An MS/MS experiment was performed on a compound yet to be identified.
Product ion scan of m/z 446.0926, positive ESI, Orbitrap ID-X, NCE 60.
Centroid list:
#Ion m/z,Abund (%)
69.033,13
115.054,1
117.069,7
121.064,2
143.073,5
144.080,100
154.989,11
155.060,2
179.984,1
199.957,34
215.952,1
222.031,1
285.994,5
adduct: [M+H]+
formula: C21H20ClN3O4S
smiles: CC1CS(=O)(=O)N(c2ccc(C(=O)NCCc3c[nH]c4ccccc34)c(Cl)c2)C1=O
